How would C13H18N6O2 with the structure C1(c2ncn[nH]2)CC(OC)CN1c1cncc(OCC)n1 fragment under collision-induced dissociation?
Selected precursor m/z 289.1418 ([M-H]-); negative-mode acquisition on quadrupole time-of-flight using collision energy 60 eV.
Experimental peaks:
81.0341   20; 82.0167   10; 82.0415   5; 83.0252   14
94.0408   39; 95.0253   39; 105.0340   9; 106.0407   22
107.0370   4; 107.0468   12; 107.0502   7; 108.0563   26
108.0602   4; 109.0287   100; 110.0366   50; 123.0456   7
132.0452   3; 133.0520   49; 134.0375   9; 146.0337   4
CCS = 171.7
